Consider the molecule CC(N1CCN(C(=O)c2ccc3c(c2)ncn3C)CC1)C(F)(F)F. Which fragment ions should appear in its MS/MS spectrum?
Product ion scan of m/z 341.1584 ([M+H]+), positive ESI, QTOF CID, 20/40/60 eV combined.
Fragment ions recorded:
341.1591 999 C16H20F3N4O+
132.0685 369 C8H8N2+
159.0558 336 C9H7N2O+
131.0608 128 C8H7N2+
146.0843 44
271.1558 22 C15H19N4O+
CCS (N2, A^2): 186.3
